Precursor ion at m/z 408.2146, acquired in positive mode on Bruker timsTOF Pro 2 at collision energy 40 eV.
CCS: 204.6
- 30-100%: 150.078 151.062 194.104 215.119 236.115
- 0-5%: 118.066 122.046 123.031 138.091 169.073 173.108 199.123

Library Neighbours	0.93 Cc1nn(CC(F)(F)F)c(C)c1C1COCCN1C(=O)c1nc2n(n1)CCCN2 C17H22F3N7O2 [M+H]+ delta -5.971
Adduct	[M+H]+
Candidate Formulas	C18H34NO7P (+0.1 ppm), C21H25N7O2 (+0.9 ppm), C21H27F6N (+6.3 ppm); 77 CHNOPSFCl formulas within 10 ppm
Formula	C21H25N7O2
Fragments	236.115 C10H14N5O2+, 215.119 C13H15N2O+, 194.104 C8H12N5O+, 173.108 C11H13N2+, 169.073 C6H9N4O2+, 151.062 C6H7N4O+, 150.078 C6H8N5+
Smiles	Cc1nn(-c2ccccc2)c(C)c1C1COCCN1C(=O)c1nc2n(n1)CCCN2
